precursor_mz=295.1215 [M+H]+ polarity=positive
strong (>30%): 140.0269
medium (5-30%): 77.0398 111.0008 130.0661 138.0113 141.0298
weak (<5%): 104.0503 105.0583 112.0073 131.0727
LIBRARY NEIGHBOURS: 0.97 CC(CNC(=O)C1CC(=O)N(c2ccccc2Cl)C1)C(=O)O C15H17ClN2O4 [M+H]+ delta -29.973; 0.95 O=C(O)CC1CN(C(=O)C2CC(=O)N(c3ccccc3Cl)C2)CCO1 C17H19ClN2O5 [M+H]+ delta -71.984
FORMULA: C15H19ClN2O2
FRAGMENTS: 140.0269 C7H7ClN+; 138.0113 C7H5ClN+; 130.0661 C9H8N+; 111.0008 C6H4Cl+; 77.0398 C6H5+
SMILES: C(CCC)C(=O)NC1CCN(c2ccccc2Cl)C1=O
NAME: N-[1-(2-chlorophenyl)-2-oxopyrrolidin-3-yl]pentanamide
INSTRUMENT: Bruker timsTOF Pro 2
COLLISION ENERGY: 60 eV
CCS: 169.3
